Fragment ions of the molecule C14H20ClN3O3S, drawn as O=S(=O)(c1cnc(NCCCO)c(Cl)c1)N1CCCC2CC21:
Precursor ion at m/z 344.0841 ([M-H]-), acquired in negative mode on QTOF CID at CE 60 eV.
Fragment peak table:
{"masses": [79.980, 105.045, 120.052, 120.057, 154.017, 171.092, 172.095, 173.106], "heights": [99, 100, 60, 64, 91, 60, 59, 85], "annotation": ["H2NO2S-", "C6H5N2-", "", "", "", "", "", ""]}
